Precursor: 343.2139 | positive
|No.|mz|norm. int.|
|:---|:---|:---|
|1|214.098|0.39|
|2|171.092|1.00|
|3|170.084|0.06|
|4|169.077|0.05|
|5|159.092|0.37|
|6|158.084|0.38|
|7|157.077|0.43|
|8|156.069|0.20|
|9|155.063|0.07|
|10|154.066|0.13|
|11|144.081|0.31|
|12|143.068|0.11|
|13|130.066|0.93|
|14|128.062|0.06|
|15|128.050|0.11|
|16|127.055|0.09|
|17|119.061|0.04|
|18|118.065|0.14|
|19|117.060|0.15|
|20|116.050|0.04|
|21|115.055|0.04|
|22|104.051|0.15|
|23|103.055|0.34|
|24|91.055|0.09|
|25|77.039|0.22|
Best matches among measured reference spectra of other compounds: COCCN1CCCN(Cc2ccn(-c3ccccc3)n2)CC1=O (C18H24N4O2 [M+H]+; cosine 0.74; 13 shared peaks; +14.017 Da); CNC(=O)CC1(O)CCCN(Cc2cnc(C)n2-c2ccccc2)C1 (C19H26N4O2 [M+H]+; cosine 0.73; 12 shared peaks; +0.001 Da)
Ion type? [M+H]+
Give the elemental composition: C19H26N4O2
Precursor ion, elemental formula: C19H27N4O2+
Please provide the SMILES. COC1CN(C(=O)NCc2cn(-c3ccccc3)nc2C)CCC1C
Identified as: 3-methoxy-4-methyl-N-[(3-methyl-1-phenyl-1H-pyrazol-4-yl)methyl]piperidine-1-carboxamide
Instrument: Bruker timsTOF Pro 2
CE: 60 eV
CCS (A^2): 188.3
